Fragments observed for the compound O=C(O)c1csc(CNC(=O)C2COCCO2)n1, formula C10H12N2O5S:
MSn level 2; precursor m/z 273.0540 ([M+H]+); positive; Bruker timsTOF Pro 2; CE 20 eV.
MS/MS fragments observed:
tall, over 30%: [141.013; 159.023; 255.044; 273.055]
medium, 5 to 30%: [87.045; 141.997; 209.039]
